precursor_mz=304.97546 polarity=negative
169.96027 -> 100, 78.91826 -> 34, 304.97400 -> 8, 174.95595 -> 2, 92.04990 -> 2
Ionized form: [M-H]-. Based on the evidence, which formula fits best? C13H11BrN2S. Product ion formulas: 169.96027 C6H5BrN-, 78.91826 Br-. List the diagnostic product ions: 78.91826 = bromide. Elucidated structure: S=C(Nc1ccccc1)Nc1ccccc1Br. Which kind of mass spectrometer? Orbitrap ID-X. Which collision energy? 20% (normalized).
